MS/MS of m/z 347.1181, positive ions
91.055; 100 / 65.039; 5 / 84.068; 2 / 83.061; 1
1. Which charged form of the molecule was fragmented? [M+H]+
2. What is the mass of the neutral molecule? 346.1100
3. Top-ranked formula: C16H18N4O3S
4. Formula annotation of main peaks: 91.055 C7H7+
5. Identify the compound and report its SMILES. O=C(c1cnccn1)N1CCN(S(=O)(=O)Cc2ccccc2)CC1
6. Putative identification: 2-(4-phenylmethanesulfonylpiperazine-1-carbonyl)pyrazine
7. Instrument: Bruker timsTOF Pro 2
8. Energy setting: 60 eV
9. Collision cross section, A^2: 174.6
